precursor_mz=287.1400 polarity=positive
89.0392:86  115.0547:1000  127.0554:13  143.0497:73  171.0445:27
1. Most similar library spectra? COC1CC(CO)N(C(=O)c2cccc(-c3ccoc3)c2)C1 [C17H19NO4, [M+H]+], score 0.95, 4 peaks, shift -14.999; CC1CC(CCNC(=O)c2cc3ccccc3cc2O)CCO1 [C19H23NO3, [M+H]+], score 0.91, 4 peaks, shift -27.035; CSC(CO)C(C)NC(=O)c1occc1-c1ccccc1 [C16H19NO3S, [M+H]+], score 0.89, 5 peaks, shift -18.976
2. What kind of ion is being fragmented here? [M+H]+
3. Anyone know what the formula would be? C16H18N2O3
4. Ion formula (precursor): C16H19N2O3+
5. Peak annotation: 143.0497 C10H7O+, 115.0547 C9H7+, 89.0392 C7H5+
6. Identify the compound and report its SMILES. COC1CNCC1NC(=O)c1cccc(-c2ccoc2)c1
7. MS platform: Bruker timsTOF Pro 2
8. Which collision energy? 60 eV
